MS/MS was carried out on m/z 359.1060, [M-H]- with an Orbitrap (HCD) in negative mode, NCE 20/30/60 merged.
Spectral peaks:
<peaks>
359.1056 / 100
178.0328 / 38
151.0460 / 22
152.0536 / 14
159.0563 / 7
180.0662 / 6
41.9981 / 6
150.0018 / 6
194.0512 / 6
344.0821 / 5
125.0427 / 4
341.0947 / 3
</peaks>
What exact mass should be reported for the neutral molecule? 360.1144
Proposed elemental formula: C18H20N2O4S
What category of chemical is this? Benzenoids > Benzene and substituted derivatives > Methoxybenzenes
Please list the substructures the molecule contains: amide; methoxy; benzene ring; thiophene
SMILES: COc1ccc(C(=O)Nc2sc3c(c2C(N)=O)CCCC3)cc1OC
